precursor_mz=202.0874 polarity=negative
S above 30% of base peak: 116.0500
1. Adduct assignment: [M-H]-
2. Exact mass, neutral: 203.0946
3. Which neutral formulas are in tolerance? C12H13NO2 (+0.2 ppm), C5H13N7S (-3.1 ppm), C7H14ClN5 (+4.4 ppm)
4. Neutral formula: C12H13NO2
5. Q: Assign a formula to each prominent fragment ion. 116.0500 C8H6N-
6. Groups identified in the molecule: carboxylic acid, benzene ring, indole
7. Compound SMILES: CC(Cn1ccc2ccccc21)C(=O)O
8. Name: 3-(1H-Indol-1-yl)-2-methylpropanoic acid
9. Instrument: Orbitrap ID-X
10. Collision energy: NCE 60
